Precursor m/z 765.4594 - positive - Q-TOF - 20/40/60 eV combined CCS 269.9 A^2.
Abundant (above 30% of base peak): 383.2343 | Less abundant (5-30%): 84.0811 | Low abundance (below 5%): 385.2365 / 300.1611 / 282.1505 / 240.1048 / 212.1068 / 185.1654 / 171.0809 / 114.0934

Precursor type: [2M+H]+. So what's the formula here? C23H30N2O3. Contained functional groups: amide, methoxy, tertiary amine, benzene ring, piperidine, morpholine. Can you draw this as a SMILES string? COc1ccc2cccc(CC(=O)N3CCC(N4CCOC(C)C4)CC3)c2c1.
